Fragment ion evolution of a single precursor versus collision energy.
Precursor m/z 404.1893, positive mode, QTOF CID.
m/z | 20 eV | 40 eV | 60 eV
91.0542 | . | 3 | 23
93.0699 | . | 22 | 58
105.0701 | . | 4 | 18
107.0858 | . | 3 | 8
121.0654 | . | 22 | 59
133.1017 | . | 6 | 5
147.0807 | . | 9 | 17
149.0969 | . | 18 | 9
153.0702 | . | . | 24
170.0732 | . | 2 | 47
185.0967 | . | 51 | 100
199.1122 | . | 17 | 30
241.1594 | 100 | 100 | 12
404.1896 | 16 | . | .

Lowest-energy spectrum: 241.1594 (C17H21O+) on top. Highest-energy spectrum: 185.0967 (C13H13O+) on top.
adduct: [M+H]+
formula: C22H29NO4S
smiles: COc1ccc(C23CC4CC(CC(C(=O)NC5CCS(=O)(=O)C5)(C4)C2)C3)cc1
name: N-(1,1-dioxo-1lambda6-thiolan-3-yl)-3-(4-methoxyphenyl)adamantane-1-carboxamide
